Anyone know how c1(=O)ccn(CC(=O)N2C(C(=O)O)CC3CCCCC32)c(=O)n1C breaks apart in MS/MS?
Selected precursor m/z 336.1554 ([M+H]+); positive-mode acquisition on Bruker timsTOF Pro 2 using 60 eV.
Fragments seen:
- major (30-100%): 82.0292
- moderate (5-30%): 139.0510 / 124.1129
- minor (0-5%): 81.0707
